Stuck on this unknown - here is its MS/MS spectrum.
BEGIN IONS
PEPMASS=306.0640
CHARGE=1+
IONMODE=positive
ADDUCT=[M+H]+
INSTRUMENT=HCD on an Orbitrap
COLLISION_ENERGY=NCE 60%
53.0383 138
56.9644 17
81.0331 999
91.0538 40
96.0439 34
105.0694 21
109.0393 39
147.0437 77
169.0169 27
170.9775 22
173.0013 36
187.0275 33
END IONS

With [M+H]+ as the ion type, we get M = 306.0640 - 1.0073 = 305.0567.
Within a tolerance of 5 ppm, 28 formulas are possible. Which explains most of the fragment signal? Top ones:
C14H12ClN3O3 0.0 ppm, 95%
C13H12N3O4P +0.6 ppm, 95%
C10H13FN3O5P -3.2 ppm, 97%
C11H13ClFN3O4 -3.7 ppm, 97%
Tie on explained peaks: C14H12ClN3O3 vs C10H13FN3O5P. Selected C14H12ClN3O3 at 0.0 ppm, RDBE 10.
Main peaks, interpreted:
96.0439 C5H6NO+, loss of C9H7ClN2O2
81.0331 C5H5O+, loss of C9H8ClN3O2
53.0383 C4H5+, loss of C10H8ClN3O3
Substructure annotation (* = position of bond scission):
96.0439 *NCc1ccco1
81.0331 *Cc1ccco1
Final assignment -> 5-[(4-chloro-1H-pyrazol-1-yl)methyl]-N-(2-furylmethyl)-2-furamide, C14H12ClN3O3, O=C(NCc1ccco1)c1ccc(Cn2cc(Cl)cn2)o1
